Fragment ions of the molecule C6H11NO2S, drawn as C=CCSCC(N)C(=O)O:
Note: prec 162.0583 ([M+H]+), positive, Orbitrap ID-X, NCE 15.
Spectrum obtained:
#Mass|abundance [%]|ion
41.039|5|C3H5+
73.011|100|C3H5S+
74.006|2|C2H4NS+
145.032|70|C6H9O2S+
